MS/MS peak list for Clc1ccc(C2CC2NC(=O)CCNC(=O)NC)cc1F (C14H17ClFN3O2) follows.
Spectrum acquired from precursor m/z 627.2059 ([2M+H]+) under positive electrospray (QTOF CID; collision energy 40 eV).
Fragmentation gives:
#1 187.0522,11
#2 257.0850,100
#3 283.0643,20
CCS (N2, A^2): 243.4
